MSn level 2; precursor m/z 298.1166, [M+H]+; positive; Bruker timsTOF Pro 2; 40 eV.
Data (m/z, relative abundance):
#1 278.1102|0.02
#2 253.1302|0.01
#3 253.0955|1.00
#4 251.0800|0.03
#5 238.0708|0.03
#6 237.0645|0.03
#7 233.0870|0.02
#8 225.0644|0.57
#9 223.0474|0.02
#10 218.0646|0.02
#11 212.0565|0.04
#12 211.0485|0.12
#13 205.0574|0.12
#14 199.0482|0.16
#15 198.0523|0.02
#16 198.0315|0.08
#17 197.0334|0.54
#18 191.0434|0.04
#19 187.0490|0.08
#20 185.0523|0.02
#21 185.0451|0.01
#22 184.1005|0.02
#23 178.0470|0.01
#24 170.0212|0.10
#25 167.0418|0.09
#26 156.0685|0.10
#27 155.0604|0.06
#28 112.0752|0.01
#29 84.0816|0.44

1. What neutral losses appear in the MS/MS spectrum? CH3NO (formamide (or NH3 + CO)) to 253.0955
2. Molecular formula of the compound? C14H14F3N3O
3. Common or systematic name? 4-[(2-oxoazepan-3-yl)amino]-2-(trifluoromethyl)benzonitrile
4. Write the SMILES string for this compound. N#Cc1ccc(NC2CCCCNC2=O)cc1C(F)(F)F
